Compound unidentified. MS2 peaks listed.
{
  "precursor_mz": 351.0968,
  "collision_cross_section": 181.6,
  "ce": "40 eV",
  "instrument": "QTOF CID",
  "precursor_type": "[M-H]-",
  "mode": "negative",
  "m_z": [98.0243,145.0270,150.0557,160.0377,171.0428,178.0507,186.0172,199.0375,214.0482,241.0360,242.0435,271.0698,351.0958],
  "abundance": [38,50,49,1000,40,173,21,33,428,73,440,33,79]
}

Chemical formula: C17H15F3N2O3. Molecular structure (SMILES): C(=O)(Nc1cccc(C(F)(F)F)c1)C1CC(=O)N(Cc2ccco2)C1.
